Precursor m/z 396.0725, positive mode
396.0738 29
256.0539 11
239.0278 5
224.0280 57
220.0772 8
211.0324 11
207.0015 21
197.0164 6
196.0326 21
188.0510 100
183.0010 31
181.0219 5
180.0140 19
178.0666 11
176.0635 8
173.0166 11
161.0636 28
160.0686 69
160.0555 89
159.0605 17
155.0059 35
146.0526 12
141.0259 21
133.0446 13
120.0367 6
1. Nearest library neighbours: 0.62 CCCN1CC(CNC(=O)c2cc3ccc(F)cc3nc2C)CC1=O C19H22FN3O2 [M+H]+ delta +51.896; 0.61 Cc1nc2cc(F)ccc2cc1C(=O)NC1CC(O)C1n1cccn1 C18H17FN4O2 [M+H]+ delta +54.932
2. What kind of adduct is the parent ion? [M+H]+
3. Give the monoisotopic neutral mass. 395.0648
4. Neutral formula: C18H13ClF3N3O2
5. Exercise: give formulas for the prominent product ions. 188.0510 C11H7FNO+; 161.0636 C10H8FN+; 160.0555 C10H7FN+
6. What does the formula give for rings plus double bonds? 12
7. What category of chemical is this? Pyrimidines and pyrimidine derivatives
8. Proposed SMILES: COC(=O)C1=C(C)NC(c2ncc(F)cc2F)=NC1c1ccc(F)cc1Cl
9. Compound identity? Bay 41-4109 racemate
10. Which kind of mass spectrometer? Orbitrap ID-X
11. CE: merged NCE 20/45/60
